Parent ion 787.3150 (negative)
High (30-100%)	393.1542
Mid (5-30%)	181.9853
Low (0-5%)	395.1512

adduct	[2M-H]-
formula	C17H26N6OS2
smiles	CC(C)C(CNC(=O)Nc1nnc(-c2ccsc2)s1)N1CCN(C)CC1
instrument	Bruker timsTOF Pro 2
collision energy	40 eV
ccs	278.1
